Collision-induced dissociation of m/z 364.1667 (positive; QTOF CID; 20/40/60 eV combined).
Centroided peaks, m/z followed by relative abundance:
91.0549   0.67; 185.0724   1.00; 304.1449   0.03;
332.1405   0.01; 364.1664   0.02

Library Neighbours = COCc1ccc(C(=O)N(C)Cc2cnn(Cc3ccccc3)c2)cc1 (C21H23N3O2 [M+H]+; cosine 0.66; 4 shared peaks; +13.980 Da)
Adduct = [M+H]+
Neutral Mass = 363.1583
Formula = C21H21N3O3
Precursor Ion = C21H22N3O3+
Groups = ester; amide; methoxy; benzene ring; pyrazole
Smiles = COC(=O)C(Cc1ccccc1)NC(=O)c1cnn(Cc2ccccc2)c1
Name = methyl (2S)-2-[(1-benzyl-1H-pyrazol-4-yl)formamido]-3-phenylpropanoate
